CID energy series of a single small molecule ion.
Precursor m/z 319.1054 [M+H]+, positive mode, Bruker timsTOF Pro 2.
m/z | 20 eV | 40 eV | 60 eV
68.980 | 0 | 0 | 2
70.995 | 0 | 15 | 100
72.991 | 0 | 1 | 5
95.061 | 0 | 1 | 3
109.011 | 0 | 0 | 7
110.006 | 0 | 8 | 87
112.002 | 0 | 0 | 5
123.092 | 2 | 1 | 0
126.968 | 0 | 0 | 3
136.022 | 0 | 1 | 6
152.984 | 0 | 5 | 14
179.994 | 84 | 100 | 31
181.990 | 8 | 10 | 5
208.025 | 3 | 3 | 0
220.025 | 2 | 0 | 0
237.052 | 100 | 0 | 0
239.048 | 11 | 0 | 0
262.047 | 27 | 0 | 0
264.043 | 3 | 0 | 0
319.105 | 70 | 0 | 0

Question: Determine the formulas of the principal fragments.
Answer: 237.052 C11H13N2S2+; 179.994 C8H6NS2+
Question: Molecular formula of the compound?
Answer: C15H18N4S2
Question: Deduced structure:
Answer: Cc1cnn(CC(C)NCc2csc(-c3cccs3)n2)c1
